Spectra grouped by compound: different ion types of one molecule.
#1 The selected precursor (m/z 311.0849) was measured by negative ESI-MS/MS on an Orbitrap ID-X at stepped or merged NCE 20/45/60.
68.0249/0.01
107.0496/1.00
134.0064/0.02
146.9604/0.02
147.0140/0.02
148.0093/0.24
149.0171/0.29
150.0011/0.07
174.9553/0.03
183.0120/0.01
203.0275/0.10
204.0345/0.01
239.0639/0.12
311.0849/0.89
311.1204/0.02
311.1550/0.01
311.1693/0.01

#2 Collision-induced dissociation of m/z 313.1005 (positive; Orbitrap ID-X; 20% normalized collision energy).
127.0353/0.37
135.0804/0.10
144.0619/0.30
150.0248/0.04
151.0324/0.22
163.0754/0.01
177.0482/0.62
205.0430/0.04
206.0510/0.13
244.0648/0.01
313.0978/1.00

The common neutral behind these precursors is 312.0922 from 311.0849 as [M-H]-, 312.0932 from 313.1005 as [M+H]+.
{"formula": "C17H16N2O2S", "fragments": "from the [M-H]- precursor, 239.0639 C14H11N2S-, 203.0275 C10H7N2OS-, 149.0171 C7H5N2S-, 148.0093 C7H4N2S-, 107.0496 C7H7O-", "name": "N-(1,3-benzothiazol-2-yl)-2-(2-methylphenoxy)propanamide", "smiles": "Cc1ccccc1OC(C)C(=O)Nc1nc2ccccc2s1"}
